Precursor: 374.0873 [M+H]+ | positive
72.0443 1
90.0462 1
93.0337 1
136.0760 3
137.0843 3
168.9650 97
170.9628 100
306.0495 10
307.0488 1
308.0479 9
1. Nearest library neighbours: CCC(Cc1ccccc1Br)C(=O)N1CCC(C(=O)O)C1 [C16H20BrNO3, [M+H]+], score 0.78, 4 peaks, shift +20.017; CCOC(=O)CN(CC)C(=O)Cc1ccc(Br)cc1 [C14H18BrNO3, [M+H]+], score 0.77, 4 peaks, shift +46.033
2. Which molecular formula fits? C18H20BrN3O
3. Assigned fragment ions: 306.0495 C15H17BrNO+; 168.9650 C7H6Br+; 136.0760 C8H10NO+
4. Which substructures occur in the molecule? amide; benzene ring; imidazole; aryl bromide
5. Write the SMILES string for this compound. O=C(C1CC=CC1)N(CCn1ccnc1)Cc1ccccc1Br
6. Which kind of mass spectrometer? Bruker timsTOF Pro 2
7. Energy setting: 40 eV
8. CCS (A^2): 176.3
